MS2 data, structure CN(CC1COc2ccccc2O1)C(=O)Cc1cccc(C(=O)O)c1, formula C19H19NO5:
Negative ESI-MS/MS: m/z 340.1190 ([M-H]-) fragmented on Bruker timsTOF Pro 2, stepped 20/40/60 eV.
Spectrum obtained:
# Product m/z	Height %	Annotation
91.0546	12	C7H7-
108.0208	35	C6H4O2-
109.0287	68	C6H5O2-
148.0753	3	C9H10NO-
161.0244	3	C9H5O3-
178.0869	4	C10H12NO2-
340.1187	100	C19H18NO5-
Collision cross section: 202.0
